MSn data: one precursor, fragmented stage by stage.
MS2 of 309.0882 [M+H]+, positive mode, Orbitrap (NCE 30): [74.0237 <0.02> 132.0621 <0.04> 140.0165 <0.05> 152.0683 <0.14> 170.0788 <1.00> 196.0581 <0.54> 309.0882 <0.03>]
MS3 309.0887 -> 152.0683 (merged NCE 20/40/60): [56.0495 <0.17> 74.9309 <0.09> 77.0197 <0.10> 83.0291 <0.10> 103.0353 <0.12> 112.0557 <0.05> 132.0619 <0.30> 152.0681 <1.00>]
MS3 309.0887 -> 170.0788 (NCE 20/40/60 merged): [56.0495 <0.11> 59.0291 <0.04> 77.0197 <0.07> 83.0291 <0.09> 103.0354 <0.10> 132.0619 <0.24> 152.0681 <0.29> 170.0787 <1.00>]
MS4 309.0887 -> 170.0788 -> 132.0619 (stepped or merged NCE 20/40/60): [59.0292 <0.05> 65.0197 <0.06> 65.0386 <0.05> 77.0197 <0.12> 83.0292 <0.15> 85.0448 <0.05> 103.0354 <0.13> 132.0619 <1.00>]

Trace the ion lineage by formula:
C12H16F3N2O2S+ -(C6H7NO2S)-> C6H9F3N+
C12H16F3N2O2S+ -(C6H5NOS)-> C6H11F3NO+ -(FH3O)-> C6H8F2N+
Q: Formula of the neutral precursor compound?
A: C12H15F3N2O2S
Q: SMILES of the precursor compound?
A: Cc1cscc1NC(=O)N1CCC(O)(C(F)(F)F)CC1
